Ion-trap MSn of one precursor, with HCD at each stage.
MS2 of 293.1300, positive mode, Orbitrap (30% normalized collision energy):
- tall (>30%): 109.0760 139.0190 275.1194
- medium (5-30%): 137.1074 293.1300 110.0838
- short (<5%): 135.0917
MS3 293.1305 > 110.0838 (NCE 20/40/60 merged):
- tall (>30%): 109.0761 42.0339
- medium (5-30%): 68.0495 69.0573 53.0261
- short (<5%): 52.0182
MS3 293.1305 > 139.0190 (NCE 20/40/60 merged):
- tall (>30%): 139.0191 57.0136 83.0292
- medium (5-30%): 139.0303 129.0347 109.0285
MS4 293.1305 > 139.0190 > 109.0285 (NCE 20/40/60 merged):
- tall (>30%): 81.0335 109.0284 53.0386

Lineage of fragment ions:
C15H18FN2O3+ -(C9H8FO3)-> C6H10N2+
C15H18FN2O3+ -(C8H14N2O)-> C7H4FO2+
Which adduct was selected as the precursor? [M+H]+. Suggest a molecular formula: C15H17FN2O3. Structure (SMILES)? Cc1n[nH]c(C)c1CCCOc1cc(C(=O)O)ccc1F. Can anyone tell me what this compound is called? Acoramidis.
